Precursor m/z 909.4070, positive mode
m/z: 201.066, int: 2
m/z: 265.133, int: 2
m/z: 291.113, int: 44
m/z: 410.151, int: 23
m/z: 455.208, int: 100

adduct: [2M+H]+
neutral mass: 454.2005
formula: C27H26N4O3
fragments: 455.208 C27H27N4O3+, 410.151 C25H20N3O3+, 291.113 C18H15N2O2+
smiles: CCNC(=O)c1cccc(NC(=O)c2cn(Cc3ccccc3)nc2-c2cccc(OC)c2)c1
instrument: Bruker timsTOF Pro 2
collision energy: 40 eV
ccs: 290.2
